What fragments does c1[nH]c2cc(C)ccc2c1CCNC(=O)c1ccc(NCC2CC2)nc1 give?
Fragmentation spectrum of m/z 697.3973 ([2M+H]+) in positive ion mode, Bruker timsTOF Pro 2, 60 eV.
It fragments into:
moz:349.202 h:28, moz:295.156 h:2, moz:212.144 h:5, moz:204.112 h:8, moz:175.087 h:100, moz:170.095 h:4
moz:158.096 h:19, moz:121.040 h:30
